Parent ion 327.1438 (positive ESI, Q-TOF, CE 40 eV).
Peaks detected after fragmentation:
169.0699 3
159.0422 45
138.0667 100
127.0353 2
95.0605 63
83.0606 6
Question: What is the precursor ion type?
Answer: [M+H]+
Question: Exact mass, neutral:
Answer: 326.1354
Question: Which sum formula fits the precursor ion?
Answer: C15H18F3N4O+
Question: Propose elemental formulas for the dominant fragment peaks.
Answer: 159.0422 C8H6F3+; 138.0667 C6H8N3O+; 95.0605 C5H7N2+; 83.0606 C4H7N2+
Question: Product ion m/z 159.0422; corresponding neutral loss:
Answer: C7H12N4O
Question: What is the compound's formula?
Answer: C15H17F3N4O
Question: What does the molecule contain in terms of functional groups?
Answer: urea, benzene ring, pyrazole, trifluoromethyl
Question: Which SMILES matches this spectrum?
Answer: CN(Cc1ccc(C(F)(F)F)cc1)C(=O)NCc1ccnn1C
